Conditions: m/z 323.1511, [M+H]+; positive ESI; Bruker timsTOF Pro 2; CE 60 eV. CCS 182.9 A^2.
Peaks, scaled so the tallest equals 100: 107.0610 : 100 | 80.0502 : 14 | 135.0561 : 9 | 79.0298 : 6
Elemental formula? C18H18N4O2. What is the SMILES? Cc1coc(-c2cc(NC(=O)CCc3ccncn3)ccc2C)n1.
